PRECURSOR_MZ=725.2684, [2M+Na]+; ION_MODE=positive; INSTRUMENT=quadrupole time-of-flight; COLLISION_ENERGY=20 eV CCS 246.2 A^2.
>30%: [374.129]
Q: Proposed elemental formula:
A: C17H19F2N3O3
